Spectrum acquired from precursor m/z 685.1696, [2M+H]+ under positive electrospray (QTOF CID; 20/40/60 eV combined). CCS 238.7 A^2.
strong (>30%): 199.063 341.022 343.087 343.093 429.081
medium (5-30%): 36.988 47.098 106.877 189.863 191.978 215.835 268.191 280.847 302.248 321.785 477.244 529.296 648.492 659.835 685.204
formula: C13H18N4O3S2
groups: methoxy, sulfonamide, thiophene
smiles: COCc1nc2n(n1)CCCC2NS(=O)(=O)c1ccc(C)s1
